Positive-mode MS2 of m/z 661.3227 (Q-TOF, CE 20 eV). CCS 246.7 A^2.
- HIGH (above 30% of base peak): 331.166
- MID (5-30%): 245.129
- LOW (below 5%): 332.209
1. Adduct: [2M+H]+
2. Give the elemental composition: C18H22N2O4
3. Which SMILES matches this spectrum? CC1(C)CN(C(=O)C2CC2)CCN1C(=O)c1cccc(C(=O)O)c1
